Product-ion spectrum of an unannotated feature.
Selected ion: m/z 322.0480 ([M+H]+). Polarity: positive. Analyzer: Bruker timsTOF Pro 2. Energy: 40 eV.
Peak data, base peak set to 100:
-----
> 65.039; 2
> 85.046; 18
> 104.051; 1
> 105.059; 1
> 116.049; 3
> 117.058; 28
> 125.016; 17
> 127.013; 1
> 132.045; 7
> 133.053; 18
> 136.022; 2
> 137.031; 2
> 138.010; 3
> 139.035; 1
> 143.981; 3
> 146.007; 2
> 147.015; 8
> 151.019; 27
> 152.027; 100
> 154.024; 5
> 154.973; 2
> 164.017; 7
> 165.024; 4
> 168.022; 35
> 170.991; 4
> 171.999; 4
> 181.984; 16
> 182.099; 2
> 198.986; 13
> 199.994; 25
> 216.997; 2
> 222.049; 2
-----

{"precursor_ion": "C13H15ClF2NO2S+", "formula": "C13H14ClF2NO2S", "rdbe": "6", "name": "5-chloro-1-[(3,3-difluorocyclobutyl)methanesulfonyl]-2,3-dihydro-1H-indole", "smiles": "O=S(=O)(CC1CC(F)(F)C1)N1CCc2cc(Cl)ccc21"}
